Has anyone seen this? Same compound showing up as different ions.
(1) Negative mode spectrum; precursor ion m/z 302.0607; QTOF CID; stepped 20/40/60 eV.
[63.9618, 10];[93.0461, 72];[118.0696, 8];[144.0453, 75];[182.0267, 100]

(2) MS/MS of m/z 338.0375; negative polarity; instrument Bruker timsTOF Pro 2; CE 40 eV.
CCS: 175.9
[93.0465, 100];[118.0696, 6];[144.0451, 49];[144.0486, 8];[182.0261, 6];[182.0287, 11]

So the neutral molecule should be 303.0680 from 302.0607 as [M-H]-; 303.0681 from 338.0375 as [M+Cl]-.
formula: C14H13N3O3S
fragments: from the [M-H]- precursor, 182.0267 C8H8NO2S-; 144.0453 C9H6NO-; 93.0461 C5H5N2-; 63.9618 O2S-
smiles: O=C(Nc1ccncc1)NC1CS(=O)(=O)c2ccccc21
